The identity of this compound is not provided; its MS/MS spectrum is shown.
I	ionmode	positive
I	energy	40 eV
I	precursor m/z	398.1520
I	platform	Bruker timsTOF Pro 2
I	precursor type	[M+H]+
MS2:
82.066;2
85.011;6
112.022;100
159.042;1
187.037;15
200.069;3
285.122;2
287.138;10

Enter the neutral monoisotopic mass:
397.1436
Product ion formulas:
187.037 C9H6F3O+
What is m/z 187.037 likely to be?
C9H6F3O+
Seeing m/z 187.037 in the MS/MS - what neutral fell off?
C10H17N3S
Which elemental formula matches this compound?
C19H22F3N3OS
Rings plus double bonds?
9
Best-matching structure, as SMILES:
C(c1scnc1C)N(CC1CCNC1)C(=O)c1ccc(C)c(C(F)(F)F)c1
